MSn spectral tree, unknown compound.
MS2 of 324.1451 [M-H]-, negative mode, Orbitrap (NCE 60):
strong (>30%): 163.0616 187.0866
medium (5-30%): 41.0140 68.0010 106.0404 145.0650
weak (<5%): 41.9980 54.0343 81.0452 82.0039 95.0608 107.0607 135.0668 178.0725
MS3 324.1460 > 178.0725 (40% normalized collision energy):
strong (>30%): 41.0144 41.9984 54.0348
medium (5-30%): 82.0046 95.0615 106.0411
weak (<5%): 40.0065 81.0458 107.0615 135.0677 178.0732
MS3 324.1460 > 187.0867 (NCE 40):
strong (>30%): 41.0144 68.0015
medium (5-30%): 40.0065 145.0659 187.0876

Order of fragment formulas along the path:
C17H18N5O2- -(C10H10O)-> C7H8N5O-
{"formula": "C17H19N5O2", "smiles": "Cc1cc(-c2nnc(NC(=O)Cc3ccc(C)c(C)c3)o2)n(C)n1"}
